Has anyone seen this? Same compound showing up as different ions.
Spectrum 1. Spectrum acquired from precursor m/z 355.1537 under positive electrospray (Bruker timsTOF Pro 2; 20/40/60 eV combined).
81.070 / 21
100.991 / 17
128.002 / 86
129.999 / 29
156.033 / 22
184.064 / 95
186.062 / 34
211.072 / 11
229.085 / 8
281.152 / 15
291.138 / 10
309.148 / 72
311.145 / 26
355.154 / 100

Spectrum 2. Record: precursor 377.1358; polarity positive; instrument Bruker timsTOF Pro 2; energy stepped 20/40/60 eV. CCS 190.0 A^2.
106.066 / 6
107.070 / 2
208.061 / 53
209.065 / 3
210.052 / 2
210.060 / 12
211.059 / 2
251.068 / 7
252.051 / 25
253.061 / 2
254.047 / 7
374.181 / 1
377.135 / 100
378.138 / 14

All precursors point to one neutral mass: 354.1464 from 355.1537 as [M+H]+, 354.1466 from 377.1358 as [M+Na]+.
Predicted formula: C16H23ClN4O3
Q: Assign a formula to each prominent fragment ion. from the [M+Na]+ precursor, 252.051 C9H12ClN3NaO2+, 208.061 C8H12ClN3Na+, 106.066 C7H8N+
Structural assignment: C1CCCC(NC(=O)c2nc(N(CC)CC)ncc2Cl)(C(=O)O)C1
